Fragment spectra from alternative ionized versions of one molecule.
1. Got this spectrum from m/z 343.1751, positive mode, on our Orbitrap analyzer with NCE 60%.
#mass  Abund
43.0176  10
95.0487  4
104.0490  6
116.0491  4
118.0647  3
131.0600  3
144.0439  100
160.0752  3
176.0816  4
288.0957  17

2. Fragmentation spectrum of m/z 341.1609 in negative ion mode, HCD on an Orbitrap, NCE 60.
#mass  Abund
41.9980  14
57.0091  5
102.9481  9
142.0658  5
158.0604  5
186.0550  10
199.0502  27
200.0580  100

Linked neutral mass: 342.1678 from 343.1751 as [M+H]+, 342.1682 from 341.1609 as [M-H]-
Question: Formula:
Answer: C18H22N4O3
Question: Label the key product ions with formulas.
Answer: from the [M+H]+ precursor, 176.0816 C9H10N3O+; 144.0439 C9H6NO+; 118.0647 C8H8N+; 116.0491 C8H6N+; 95.0487 C6H7O+
Question: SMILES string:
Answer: Cc1onc(-c2ccccc2)c1C(=O)NNC(=O)NC1CCCCC1
